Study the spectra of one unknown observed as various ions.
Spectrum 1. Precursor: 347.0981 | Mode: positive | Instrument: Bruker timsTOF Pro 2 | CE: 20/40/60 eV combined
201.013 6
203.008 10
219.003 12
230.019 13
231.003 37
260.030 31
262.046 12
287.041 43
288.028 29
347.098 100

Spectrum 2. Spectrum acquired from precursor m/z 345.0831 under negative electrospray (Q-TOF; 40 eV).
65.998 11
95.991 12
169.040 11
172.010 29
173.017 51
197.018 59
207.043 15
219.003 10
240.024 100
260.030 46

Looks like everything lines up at 346.0908 from 347.0981 as [M+H]+; 346.0904 from 345.0831 as [M-H]- neutral.
Q: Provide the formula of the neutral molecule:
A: C16H15FN4O2S
Q: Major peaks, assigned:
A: from the [M-H]- precursor, 260.030 C12H7FN3OS-, 240.024 C12H6N3OS-
Q: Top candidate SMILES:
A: CCCNC(=O)Cc1nc2c(-c3ccccc3F)nsc2c(=O)[nH]1
Q: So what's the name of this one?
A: 2-[3-(2-fluorophenyl)-7-oxo-6H,7H-[1,2]thiazolo[4,5-d]pyrimidin-5-yl]-N-propylacetamide
